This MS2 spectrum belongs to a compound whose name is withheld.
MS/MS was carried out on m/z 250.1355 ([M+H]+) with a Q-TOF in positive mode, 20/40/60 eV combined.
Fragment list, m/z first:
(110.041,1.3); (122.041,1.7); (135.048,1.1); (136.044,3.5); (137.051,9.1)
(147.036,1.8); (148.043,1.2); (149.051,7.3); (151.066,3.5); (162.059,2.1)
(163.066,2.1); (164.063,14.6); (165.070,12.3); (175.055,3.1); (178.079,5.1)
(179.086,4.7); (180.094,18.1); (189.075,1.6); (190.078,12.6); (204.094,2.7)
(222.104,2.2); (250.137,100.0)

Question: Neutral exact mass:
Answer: 249.1277
Question: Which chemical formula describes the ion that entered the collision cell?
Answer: C13H17FN3O+
Question: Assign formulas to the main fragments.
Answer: 190.078 C10H9FN3+, 180.094 C9H11FN3+, 164.063 C8H7FN3+
Question: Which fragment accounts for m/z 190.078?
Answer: C10H9FN3+
Question: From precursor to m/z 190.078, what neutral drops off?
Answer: C3H8O
Question: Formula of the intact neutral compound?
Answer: C13H16FN3O
Question: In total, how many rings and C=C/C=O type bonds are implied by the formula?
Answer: 7
Question: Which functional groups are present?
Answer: benzene ring, imidazole, aryl fluoride
Question: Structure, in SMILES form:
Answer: CN(c1nc2ccc(F)cc2n1C)C1CCOC1
Question: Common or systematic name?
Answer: 6-fluoro-N,1-dimethyl-N-(oxolan-3-yl)-1H-1,3-benzodiazol-2-amine
